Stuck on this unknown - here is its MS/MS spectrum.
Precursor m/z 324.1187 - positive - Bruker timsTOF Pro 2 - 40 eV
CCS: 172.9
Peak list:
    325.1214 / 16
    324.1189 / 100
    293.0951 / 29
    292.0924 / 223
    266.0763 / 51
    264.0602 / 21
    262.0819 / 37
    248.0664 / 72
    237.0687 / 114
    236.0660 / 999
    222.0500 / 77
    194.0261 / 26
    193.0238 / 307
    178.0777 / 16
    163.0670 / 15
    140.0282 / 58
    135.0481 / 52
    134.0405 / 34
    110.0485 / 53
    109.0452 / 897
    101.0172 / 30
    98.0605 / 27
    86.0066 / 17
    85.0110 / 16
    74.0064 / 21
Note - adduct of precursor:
[M+H]+
Which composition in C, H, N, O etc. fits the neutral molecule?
C15H18FN3O2S
What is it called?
4-{5-[(4-fluorophenyl)methyl]-1,3,4-thiadiazol-2-yl}-2-(methoxymethyl)morpholine
Enter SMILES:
c1(F)ccc(Cc2nnc(N3CCOC(COC)C3)s2)cc1
